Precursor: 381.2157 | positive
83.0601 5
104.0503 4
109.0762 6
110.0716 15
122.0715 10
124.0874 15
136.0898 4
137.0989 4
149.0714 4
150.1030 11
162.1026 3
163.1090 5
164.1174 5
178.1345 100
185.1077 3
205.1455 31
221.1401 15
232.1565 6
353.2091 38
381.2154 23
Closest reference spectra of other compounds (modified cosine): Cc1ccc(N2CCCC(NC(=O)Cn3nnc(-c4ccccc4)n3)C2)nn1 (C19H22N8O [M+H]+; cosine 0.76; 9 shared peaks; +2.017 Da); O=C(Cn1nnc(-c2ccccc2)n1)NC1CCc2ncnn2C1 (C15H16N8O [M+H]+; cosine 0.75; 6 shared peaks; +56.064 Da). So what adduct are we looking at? [M+H]+. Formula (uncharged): C19H24N8O. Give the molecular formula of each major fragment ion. 221.1401 C11H17N4O+, 205.1455 C11H17N4+, 178.1345 C10H16N3+, 124.0874 C6H10N3+, 110.0716 C5H8N3+. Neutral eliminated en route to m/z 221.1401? C8H8N4. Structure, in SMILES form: C1CCC(NC(=O)Cn2nnc(-c3ccccc3)n2)CN1c1cc(C)nn1C. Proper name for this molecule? N-[1-(1,3-dimethyl-1H-pyrazol-5-yl)piperidin-3-yl]-2-(5-phenyl-2H-1,2,3,4-tetrazol-2-yl)acetamide. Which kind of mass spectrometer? Bruker timsTOF Pro 2. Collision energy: stepped 20/40/60 eV. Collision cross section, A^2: 183.9.
